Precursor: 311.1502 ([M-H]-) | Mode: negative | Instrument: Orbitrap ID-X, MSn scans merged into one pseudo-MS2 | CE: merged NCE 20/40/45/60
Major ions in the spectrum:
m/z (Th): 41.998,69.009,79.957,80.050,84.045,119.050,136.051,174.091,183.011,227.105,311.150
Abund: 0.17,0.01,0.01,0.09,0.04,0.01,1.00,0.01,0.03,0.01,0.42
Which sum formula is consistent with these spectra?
C17H20N4O2
Give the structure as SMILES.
Cc1[nH]nc(NC(=O)c2ccc(CN3CCCC3=O)cc2)c1C
